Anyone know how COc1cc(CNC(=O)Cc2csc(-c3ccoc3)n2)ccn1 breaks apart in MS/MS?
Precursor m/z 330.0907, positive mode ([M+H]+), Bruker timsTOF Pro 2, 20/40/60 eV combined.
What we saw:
tall, over 30%: m/z 330.0907 / 164.0170 / 139.0873
medium, 5 to 30%: m/z 312.0792 / 192.0115 / 122.0597 / 110.0602 / 107.0603 / 94.0652 / 94.0286 / 70.9950
short, up to 5%: m/z 123.0572
Collision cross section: 181.0
